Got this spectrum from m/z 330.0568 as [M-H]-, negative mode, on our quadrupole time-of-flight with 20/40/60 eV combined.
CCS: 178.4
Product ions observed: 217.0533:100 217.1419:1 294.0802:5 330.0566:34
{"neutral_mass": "331.0636", "formula": "C15H11ClFN5O", "rdbe": "12", "groups": "amide; benzene ring; pyridine; aryl fluoride; aryl chloride", "smiles": "O=C(Nc1n[nH]c(Cc2cccc(F)c2)n1)c1ccncc1Cl"}
